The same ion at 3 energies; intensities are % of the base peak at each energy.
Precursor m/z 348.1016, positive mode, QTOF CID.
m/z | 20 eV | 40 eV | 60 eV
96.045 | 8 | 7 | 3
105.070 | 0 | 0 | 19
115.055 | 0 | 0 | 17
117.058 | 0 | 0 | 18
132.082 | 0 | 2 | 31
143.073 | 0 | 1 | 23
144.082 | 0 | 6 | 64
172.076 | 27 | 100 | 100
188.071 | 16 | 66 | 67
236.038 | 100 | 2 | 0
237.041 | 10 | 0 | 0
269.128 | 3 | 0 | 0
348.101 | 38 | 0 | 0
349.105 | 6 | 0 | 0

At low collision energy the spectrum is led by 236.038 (C11H10NO3S+); at high energy, 172.076 (C11H10NO+) takes over.
adduct	[M+H]+
formula	C16H17N3O4S
smiles	Cc1cnc(CNS(=O)(=O)c2cc3c4c(c2)CC(=O)N4CCC3)o1
